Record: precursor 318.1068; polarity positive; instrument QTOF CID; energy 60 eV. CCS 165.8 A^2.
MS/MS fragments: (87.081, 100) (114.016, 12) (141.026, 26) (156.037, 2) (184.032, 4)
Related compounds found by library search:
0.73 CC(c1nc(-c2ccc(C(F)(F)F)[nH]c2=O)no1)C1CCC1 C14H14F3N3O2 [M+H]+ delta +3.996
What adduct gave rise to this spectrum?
[M+H]+
Q: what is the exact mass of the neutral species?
317.0987
Candidate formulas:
C9H24N3O3PS2 (-0.5 ppm), C13H14F3N3O3 (+2.5 ppm), C11H11N9O3 (+3.3 ppm), C11H11F4N7 (-5.3 ppm); 52 CHNOPSFCl formulas within 10 ppm
Formula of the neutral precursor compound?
C13H14F3N3O3
Give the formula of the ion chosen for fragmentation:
C13H15F3N3O3+
Write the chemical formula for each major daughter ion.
87.081 C5H11O+
Substructures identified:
methoxy; pyridine; trifluoromethyl
Identity:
3-[5-(2-methoxybutan-2-yl)-1,2,4-oxadiazol-3-yl]-6-(trifluoromethyl)-1,2-dihydropyridin-2-one
Please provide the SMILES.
CCC(C)(OC)c1nc(-c2ccc(C(F)(F)F)[nH]c2=O)no1
